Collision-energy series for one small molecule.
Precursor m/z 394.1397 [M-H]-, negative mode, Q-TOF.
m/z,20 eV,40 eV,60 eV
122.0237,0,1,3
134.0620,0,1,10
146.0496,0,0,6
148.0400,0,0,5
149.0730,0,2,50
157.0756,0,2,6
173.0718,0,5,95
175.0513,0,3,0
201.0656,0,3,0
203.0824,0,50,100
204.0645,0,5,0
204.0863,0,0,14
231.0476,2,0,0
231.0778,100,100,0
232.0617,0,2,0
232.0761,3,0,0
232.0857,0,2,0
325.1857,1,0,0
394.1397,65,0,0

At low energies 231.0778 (C12H11N2O3-) dominates the spectrum; 203.0824 (C11H11N2O2-) does so at high energies.
FRAGMENTS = 231.0778 C12H11N2O3-; 203.0824 C11H11N2O2-; 173.0718 C10H9N2O-; 149.0730 C8H9N2O-
FORMULA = C21H21N3O5
SMILES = c12cc(NC(=O)C3CC(=O)N(c4ccc5c(c4)OCCO5)C3)cnc1CCOC2
NAME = 1-(2,3-dihydro-1,4-benzodioxin-6-yl)-5-oxo-N-{5H,7H,8H-pyrano[4,3-b]pyridin-3-yl}pyrrolidine-3-carboxamide
